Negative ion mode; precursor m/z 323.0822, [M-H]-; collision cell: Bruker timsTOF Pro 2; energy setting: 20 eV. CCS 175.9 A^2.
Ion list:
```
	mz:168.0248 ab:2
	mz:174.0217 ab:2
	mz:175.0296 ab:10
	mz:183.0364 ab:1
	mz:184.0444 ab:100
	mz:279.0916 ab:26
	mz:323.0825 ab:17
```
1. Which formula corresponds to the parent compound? C13H16N4O4S
2. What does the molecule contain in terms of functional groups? carboxylic acid; sulfonamide; benzene ring
3. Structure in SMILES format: Cc1ccc(S(=O)(=O)NCc2cnn(C)n2)c(C)c1C(=O)O
4. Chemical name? 2,6-dimethyl-3-{[(2-methyl-2H-1,2,3-triazol-4-yl)methyl]sulfamoyl}benzoic acid
